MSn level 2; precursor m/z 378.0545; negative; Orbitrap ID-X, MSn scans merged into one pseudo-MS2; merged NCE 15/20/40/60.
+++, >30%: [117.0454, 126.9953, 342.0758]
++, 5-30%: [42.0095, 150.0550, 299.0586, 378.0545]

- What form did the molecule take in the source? [M+Cl]-
- Best-fit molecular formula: C16H14ClN5O2
- Annotated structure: O=C(COc1ccc(Cl)cc1)NCc1nnnn1-c1ccccc1
